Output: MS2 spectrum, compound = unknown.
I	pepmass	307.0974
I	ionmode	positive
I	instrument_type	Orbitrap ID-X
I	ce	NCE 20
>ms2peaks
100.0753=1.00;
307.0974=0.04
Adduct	[M+H]+
Formula	C12H14N6O2S
Smiles	Cc1cc(-c2nn3c(CN4CCOCC4)nnc3s2)no1
